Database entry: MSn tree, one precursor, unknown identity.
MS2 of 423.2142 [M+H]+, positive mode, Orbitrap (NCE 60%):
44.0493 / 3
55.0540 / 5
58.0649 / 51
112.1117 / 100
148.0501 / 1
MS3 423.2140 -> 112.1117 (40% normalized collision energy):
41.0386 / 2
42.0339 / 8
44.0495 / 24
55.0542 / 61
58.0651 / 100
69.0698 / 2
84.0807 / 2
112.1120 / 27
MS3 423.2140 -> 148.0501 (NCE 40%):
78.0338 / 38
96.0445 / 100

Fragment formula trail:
C22H27N6O3+ -(C15H13N5O3)-> C7H14N+
C22H27N6O3+ -(C15H21N3O2)-> C7H6N3O+
Question: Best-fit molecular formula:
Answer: C22H26N6O3
Question: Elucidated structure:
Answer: c12ccccn1c(=O)n(CC(=O)Nc1ccc(NC(=O)CN3CCCCCC3)cc1)n2
